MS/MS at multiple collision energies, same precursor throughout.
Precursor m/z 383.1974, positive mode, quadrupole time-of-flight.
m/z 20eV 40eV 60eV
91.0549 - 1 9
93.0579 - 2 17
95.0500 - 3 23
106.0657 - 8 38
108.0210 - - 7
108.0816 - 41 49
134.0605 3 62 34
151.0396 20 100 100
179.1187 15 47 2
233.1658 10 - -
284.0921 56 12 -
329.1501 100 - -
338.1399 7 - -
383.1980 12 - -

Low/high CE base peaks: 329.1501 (C18H21N2O4+) / 151.0396 (C8H7O3+).
- Precursor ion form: [M+H]+
- For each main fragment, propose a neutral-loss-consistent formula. 329.1501 C18H21N2O4+; 284.0921 C16H14NO4+; 179.1187 C10H15N2O+; 151.0396 C8H7O3+; 134.0605 C8H8NO+; 108.0816 C7H10N+; 106.0657 C7H8N+; 95.0500 C6H7O+
- Anyone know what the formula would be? C22H26N2O4
- Annotated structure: CCNC(=O)c1ccc(C)c(NC(=O)c2ccc(OC)cc2OCC2CC2)c1
